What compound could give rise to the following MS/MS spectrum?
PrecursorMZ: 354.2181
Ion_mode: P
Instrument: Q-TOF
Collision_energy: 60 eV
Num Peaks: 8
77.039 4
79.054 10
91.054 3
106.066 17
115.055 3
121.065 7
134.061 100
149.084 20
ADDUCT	[M+H]+
NEUTRAL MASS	353.2103
PRECURSOR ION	C21H28N3O2+
FRAGMENTS	149.084 C9H11NO+, 134.061 C8H8NO+, 121.065 C8H9O+, 115.055 C9H7+, 106.066 C7H8N+, 91.054 C7H7+, 79.054 C6H7+, 77.039 C6H5+
DIAGNOSTIC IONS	91.054 = benzyl/tropylium, 77.039 = phenyl
FORMULA	C21H27N3O2
RDBE	10
GROUPS	amide; methoxy; secondary amine; tertiary amine; benzene ring; pyrrolidine
SMILES	COc1ccc(C(CNC(C(N)=O)c2ccccc2)N2CCCC2)cc1
